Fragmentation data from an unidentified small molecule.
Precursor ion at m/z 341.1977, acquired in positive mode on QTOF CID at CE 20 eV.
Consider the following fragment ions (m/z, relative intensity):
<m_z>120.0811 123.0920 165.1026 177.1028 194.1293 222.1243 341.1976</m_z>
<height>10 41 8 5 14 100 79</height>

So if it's [M+H]+, the molecule itself is 341.1977 - 1.0073 = 340.1904 Da.
39 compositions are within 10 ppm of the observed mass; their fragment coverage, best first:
C19H24N4O2 +1.5 ppm, 100%
C16H25FN4O3 -1.9 ppm, 100%
C16H28N4O2S -8.4 ppm, 100%
C9H22F2N10O2 +2.6 ppm, 90%
Tie-break: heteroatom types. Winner C19H24N4O2 (+1.5 ppm, RDBE 10); runner-up C16H25FN4O3 needs more element kinds.
With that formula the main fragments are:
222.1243 C11H16N3O2+, loss of C8H9N
194.1293 C10H16N3O+, loss of C9H9NO
177.1028 C10H13N2O+, loss of C9H12N2O
165.1026 C9H13N2O+, loss of C10H12N2O
123.0920 C7H11N2+, loss of C12H14N2O2
120.0811 C8H10N+, loss of C11H15N3O2
Assign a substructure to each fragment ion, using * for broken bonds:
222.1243 *C(=O)CNC(=O)CCc1c(C)nn(C)c1C
194.1293 *CNC(=O)CCc1c(C)nn(C)c1C
177.1028 *NCC(=O)N1CCc2ccccc21
165.1026 *C(=O)CCc1c(C)nn(C)c1C
Our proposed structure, Cc1nn(C)c(C)c1CCC(=O)NCC(=O)N1CCc2ccccc21, matches the formula C19H24N4O2.
